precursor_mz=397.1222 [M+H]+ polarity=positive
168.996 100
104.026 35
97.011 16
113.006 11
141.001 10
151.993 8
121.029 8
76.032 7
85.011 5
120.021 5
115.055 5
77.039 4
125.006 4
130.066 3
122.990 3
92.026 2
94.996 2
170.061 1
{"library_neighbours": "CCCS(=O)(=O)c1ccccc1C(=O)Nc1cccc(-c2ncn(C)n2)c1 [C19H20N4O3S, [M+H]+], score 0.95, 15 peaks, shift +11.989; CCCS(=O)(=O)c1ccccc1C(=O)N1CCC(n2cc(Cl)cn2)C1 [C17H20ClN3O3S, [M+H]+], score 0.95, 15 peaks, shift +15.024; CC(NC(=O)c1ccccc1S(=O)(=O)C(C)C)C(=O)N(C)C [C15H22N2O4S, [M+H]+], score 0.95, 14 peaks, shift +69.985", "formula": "C21H20N2O4S", "precursor_ion": "C21H21N2O4S+", "fragments": "168.996 C7H5O3S+, 141.001 C6H5O2S+, 113.006 C5H5OS+, 104.026 C7H4O+, 97.011 C5H5S+", "rdbe": "13", "groups": "amide; sulfone; benzene ring; pyridine", "smiles": "CCCS(=O)(=O)c1ccccc1C(=O)Nc1ccc(Oc2ccccc2)cn1", "instrument": "Bruker timsTOF Pro 2", "collision_energy": "60 eV", "ccs": "196.3"}
